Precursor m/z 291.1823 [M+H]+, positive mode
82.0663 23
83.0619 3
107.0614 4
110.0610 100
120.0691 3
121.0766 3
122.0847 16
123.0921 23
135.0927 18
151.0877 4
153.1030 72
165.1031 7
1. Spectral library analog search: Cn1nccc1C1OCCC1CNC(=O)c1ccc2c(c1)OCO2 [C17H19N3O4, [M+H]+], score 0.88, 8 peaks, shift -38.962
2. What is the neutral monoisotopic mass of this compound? 290.1743
3. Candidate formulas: C12H23FN4O3 (-1.4 ppm), C15H22N4O2 (+2.6 ppm), C14H27ClN2O2 (-3.7 ppm), C10H23ClN8 (+5.5 ppm), C10H22F4N4O (+7.1 ppm); 12 CHNOPSFCl formulas within 10 ppm
4. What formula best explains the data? C15H22N4O2
5. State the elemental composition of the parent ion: C15H23N4O2+
6. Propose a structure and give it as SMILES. CCc1ncc(CNCC2CCOC2c2nccn2C)o1
7. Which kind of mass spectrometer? Bruker timsTOF Pro 2
8. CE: 40 eV
9. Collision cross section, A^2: 167.6
